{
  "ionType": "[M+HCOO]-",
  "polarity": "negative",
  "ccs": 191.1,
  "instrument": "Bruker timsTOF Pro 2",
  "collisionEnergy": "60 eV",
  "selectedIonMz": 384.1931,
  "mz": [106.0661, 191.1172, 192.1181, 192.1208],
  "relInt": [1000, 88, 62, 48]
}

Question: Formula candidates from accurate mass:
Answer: C11H27FN7O2P (+0.3 ppm), C20H25N3O2 (+0.6 ppm), C15H26ClN7 (+3.2 ppm), C10H26FN9OS (-4.7 ppm), C18H24F3N3 (+7.9 ppm); 28 CHNOPSFCl formulas within 10 ppm
Question: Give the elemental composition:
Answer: C20H25N3O2
Question: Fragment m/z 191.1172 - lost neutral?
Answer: C10H11NO3
Question: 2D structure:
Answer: CC(=O)Nc1ccc(CNc2ccc(C(=O)NC(C)C)c(C)c2)cc1
Question: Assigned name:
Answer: 4-{[(4-acetamidophenyl)methyl]amino}-2-methyl-N-(propan-2-yl)benzamide
